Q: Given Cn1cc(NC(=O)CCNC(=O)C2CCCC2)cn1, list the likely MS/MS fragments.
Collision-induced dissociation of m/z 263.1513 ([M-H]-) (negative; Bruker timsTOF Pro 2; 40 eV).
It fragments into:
{{67.0289, 3} <C3H3N2->, {81.0321, 15}, {92.0493, 2} <C6H6N->, {96.0566, 97} <C4H6N3->, {97.0414, 3} <C4H5N2O->, {108.0211, 4} <C4H2N3O->, {112.0768, 100} <C6H10NO->, {123.0409, 3}, {123.0431, 2}, {134.0359, 2} <C6H4N3O->, {138.0689, 13} <C6H8N3O->, {150.0688, 31} <C7H8N3O->, {167.0942, 21} <C7H11N4O->}
CCS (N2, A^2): 169.5
